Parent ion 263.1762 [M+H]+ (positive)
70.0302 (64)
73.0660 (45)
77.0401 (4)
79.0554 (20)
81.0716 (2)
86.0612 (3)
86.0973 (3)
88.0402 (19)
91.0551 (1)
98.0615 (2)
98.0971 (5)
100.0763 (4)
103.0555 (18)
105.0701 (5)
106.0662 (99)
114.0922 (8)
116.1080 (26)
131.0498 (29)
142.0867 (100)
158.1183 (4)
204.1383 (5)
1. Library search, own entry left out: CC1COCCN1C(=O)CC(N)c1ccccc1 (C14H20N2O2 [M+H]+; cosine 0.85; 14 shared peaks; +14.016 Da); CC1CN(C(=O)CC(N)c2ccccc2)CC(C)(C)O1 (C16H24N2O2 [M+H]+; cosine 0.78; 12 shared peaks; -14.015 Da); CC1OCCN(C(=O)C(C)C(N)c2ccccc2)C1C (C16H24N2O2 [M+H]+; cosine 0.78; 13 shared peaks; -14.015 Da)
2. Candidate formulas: C8H22N8S (+0.4 ppm), C12H23FN2O3 (-1.3 ppm), C15H22N2O2 (+3.0 ppm); 8 CHNOPSFCl formulas within 10 ppm
3. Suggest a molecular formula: C15H22N2O2
4. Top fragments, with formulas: 142.0867 C7H12NO2+, 106.0662 C7H8N+, 70.0302 C3H4NO+
5. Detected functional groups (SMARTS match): amide, primary amine, benzene ring, morpholine
6. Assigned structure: c1cccc(C(N)CC(=O)N2CCOC(C)(C)C2)c1
7. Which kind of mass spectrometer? Bruker timsTOF Pro 2
8. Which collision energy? 40 eV
9. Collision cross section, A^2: 166.6
